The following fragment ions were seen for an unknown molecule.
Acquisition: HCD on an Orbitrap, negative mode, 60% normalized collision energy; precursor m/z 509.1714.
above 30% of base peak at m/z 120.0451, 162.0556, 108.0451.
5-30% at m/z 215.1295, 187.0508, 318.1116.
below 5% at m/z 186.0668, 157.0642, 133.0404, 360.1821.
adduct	[M+HCOO]-
neutral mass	464.1728
fragments	318.1116 C15H17ClN5O-; 186.0668 C10H8N3O-; 162.0556 C9H8NO2-; 120.0451 C7H6NO-; 108.0451 C6H6NO-
formula	C24H25ClN6O2
rdbe	15
smiles	C=CC(=O)Nc1cccc(Oc2nc(Nc3ccc(N4CCN(C)CC4)cc3)ncc2Cl)c1
